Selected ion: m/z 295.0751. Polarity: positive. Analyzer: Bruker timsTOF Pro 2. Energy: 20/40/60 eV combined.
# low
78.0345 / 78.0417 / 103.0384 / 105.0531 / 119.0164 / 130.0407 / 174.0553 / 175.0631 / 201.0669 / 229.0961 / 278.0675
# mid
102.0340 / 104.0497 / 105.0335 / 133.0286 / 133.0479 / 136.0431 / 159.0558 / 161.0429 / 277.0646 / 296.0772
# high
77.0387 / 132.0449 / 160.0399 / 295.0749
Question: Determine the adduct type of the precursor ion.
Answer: [M+H]+
Question: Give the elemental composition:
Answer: C13H14N2O4S
Question: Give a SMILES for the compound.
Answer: O=C(Cc1noc2ccccc12)NC1CCS(=O)(=O)C1
Question: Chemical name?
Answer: 2-(1,2-benzoxazol-3-yl)-N-(1,1-dioxo-1lambda6-thiolan-3-yl)acetamide
